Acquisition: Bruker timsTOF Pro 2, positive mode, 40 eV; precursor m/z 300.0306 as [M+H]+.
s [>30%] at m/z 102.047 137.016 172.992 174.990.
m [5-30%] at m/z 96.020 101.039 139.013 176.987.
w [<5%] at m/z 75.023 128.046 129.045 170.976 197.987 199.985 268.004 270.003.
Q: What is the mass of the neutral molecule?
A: 299.0228
Q: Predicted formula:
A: C12H11Cl2N3O2
Q: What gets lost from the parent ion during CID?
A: CH4O (methanol) to 268.004
Q: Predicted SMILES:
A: COC(=O)c1ncn(CCc2cccc(Cl)c2Cl)n1
